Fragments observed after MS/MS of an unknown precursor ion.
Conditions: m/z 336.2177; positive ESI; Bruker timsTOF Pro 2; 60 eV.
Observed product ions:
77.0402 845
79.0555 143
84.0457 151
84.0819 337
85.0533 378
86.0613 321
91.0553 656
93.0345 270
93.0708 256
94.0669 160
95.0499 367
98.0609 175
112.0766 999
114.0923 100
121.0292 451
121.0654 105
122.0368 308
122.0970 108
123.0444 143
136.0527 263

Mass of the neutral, [M+H]+ basis: 336.2177 - 1.0073 = 335.2104 Da
Candidate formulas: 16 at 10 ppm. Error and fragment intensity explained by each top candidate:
C19H29NO4 +2.3 ppm, 100%
C17H26FN5O -5.1 ppm, 100%
C12H26FN7O3 +6.9 ppm, 75%
C14H27F2N5O2 -8.5 ppm, 75%
C17H28F3NO2 +9.6 ppm, 66%
Rather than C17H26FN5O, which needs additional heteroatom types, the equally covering C19H29NO4 is selected (+2.3 ppm, RDBE 6).
Reading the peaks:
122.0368 C7H6O2+, loss of C12H24NO2
121.0292 C7H5O2+, loss of C12H25NO2
112.0766 C6H10NO+, loss of C13H20O3
95.0499 C6H7O+, loss of C13H23NO3
91.0553 C7H7+, loss of C12H23NO4
86.0613 C4H8NO+, loss of C15H22O3
85.0533 C4H7NO+, loss of C15H23O3
84.0819 C5H10N+, loss of C14H20O4
77.0402 C6H5+, loss of C13H25NO4; phenyl
Rough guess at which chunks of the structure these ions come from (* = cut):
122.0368 *Oc1ccccc1OC
121.0292 *Oc1ccccc1OC
112.0766 *CCN1CCOCC1*
86.0613 *C1COCCN1*
So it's COc1ccccc1OCCN1CCOCC1C1CCCC1OC, which fits C19H29NO4.
